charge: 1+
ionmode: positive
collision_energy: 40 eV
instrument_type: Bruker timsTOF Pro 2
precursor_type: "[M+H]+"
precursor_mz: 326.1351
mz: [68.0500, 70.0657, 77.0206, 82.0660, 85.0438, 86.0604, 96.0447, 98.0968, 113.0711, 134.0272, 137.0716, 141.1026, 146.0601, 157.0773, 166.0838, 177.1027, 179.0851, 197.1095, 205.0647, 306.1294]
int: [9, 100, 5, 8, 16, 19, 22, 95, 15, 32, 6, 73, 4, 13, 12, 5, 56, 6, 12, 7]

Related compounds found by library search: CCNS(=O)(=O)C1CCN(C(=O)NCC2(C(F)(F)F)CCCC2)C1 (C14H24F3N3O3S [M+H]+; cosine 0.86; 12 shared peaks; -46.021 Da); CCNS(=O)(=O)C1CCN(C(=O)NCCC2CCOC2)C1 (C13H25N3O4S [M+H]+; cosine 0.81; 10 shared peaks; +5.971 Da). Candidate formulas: C12H21F2N3O3S (+2.0 ppm), C11H20FN3O7 (-2.2 ppm), C13H14F3N7 (+4.8 ppm), C10H18F3N7S (-5.6 ppm); 46 CHNOPSFCl formulas within 10 ppm. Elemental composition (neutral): C12H21F2N3O3S. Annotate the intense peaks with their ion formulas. 179.0851 C6H15N2O2S+, 141.1026 C7H13N2O+, 134.0272 C4H8NO2S+, 96.0447 C5H6NO+, 70.0657 C4H8N+. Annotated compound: N-{[1-(difluoromethyl)cyclopropyl]methyl}-3-(ethylsulfamoyl)pyrrolidine-1-carboxamide. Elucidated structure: CCNS(=O)(=O)C1CCN(C(=O)NCC2(C(F)F)CC2)C1.
